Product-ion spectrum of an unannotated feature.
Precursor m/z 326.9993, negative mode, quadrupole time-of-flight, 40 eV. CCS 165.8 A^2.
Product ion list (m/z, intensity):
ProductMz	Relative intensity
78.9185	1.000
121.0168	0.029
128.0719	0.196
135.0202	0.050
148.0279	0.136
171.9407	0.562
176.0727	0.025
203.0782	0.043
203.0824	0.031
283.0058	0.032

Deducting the [M-H]- adduct from the precursor gives 326.9993 + 1.0073 = 328.0066 Da.
Elemental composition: C12H13BrN2O4, +2.2 ppm, RDBE 7.
Explaining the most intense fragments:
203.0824 C11H11N2O2-, loss of CHBrO2
171.9407 C5H3BrNO-, loss of C7H9NO3
148.0279 C7H4N2O2-, loss of C5H8BrO2
135.0202 C6H3N2O2-, loss of C6H9BrO2
128.0719 C6H10NO2-, loss of C6H2BrNO2
78.9185 Br-, loss of C12H12N2O4; bromide
Fragmentation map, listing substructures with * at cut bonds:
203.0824 *c1cc(C(=O)N2CCC(*)(C)C2)c[nH]c1=O
171.9407 *c1c[nH]c(=O)c(Br)c1
128.0719 *N1CCC(C)(C(=O)O)C1
On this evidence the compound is 1-(5-bromo-6-oxo-1,6-dihydropyridine-3-carbonyl)-3-methylpyrrolidine-3-carboxylic acid (C12H13BrN2O4), SMILES CC1(C(=O)O)CCN(C(=O)c2c[nH]c(=O)c(Br)c2)C1.
